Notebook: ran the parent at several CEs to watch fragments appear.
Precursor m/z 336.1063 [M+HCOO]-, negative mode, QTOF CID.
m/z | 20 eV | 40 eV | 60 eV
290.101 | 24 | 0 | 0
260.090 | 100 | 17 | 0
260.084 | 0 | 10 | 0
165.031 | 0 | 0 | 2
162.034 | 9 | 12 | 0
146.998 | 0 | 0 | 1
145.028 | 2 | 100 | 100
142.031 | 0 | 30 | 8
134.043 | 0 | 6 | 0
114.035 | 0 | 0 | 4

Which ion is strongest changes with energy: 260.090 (C12H13F3NO2-) at the low end, 145.028 (C7H4F3-) at the high end.
{"fragments": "290.101 C13H15F3NO3-, 260.090 C12H13F3NO2-, 145.028 C7H4F3-", "formula": "C13H16F3NO3", "smiles": "OC(C)(C)C(=O)NC(CO)c1ccccc1C(F)(F)F"}
